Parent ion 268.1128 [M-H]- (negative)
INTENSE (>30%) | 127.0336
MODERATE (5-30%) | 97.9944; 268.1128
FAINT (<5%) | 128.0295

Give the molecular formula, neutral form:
C12H19N3O2S
Ion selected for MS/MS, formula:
C12H18N3O2S-
Q: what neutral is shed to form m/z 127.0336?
C7H11NO2
rdbe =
5
Substructures:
urea, thiazole
Deduced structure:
s1cc(CC)nc1NC(=O)NC(C)C1CCCO1
Q: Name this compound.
3-(4-ethyl-1,3-thiazol-2-yl)-1-[1-(oxolan-2-yl)ethyl]urea
Instrument:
Bruker timsTOF Pro 2
Collision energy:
20/40/60 eV combined
Collision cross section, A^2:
168.4
